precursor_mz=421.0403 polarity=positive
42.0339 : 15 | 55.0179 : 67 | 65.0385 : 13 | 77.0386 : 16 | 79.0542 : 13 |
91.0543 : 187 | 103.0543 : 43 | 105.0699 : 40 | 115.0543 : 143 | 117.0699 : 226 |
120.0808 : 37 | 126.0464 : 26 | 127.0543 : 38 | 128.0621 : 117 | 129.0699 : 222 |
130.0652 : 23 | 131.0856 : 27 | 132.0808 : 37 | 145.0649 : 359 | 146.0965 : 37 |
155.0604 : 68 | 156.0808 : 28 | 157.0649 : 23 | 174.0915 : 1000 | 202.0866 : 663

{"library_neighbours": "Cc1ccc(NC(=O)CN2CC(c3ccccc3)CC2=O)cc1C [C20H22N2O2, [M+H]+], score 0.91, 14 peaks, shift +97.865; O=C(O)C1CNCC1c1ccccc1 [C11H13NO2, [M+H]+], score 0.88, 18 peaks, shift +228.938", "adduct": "[M+H]+", "neutral_mass": "420.0335", "formula": "C18H17IN2O2", "diagnostic_ions": "91.0543 = benzyl/tropylium", "groups": "amide, lactam, benzene ring", "smiles": "O=C(CN1CC(c2ccccc2)CC1=O)Nc1ccccc1I", "name": "N-(2-iodophenyl)-2-(2-oxo-4-phenyl-1-pyrrolidinyl)acetamide", "instrument": "Orbitrap ID-X, MSn scans merged into one pseudo-MS2", "collision_energy": "NCE 15/20/40/60 merged"}
